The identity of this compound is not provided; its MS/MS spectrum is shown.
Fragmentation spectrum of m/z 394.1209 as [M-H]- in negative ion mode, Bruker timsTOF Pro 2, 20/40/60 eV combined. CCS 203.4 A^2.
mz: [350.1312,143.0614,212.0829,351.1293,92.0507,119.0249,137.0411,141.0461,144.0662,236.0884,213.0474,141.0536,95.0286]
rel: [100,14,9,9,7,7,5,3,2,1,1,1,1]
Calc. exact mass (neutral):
395.1281
Predicted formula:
C21H18FN3O4
What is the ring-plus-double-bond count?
14
Detected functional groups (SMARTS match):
carboxylic acid, amide, benzene ring, morpholine, pyrazole, aryl fluoride
Structure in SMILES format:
O=C(O)c1cc(C(=O)N2CCOC(c3ccccc3F)C2)n(-c2ccccc2)n1
